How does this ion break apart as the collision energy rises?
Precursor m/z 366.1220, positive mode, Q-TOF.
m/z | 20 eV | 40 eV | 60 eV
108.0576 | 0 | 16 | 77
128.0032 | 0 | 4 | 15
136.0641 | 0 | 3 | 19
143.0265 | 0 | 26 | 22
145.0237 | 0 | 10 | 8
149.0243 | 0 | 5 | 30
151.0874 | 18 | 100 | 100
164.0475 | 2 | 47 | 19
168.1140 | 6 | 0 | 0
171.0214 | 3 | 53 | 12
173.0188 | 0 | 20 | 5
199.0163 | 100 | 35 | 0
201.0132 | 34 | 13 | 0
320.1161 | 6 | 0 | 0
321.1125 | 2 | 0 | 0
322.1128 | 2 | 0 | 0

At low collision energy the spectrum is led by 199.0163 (C9H8ClO3+); at high energy, 151.0874 (C8H11N2O+) takes over.
Adduct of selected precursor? [M+H]+
Exercise: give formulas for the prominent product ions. 199.0163 C9H8ClO3+, 171.0214 C8H8ClO2+, 151.0874 C8H11N2O+, 149.0243 C8H5O3+, 143.0265 C7H8ClO+
Best-fit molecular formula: C17H20ClN3O4
Structure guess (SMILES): COc1ccc(C(NC(=O)c2cc(C(C)C)n(C)n2)C(=O)O)cc1Cl
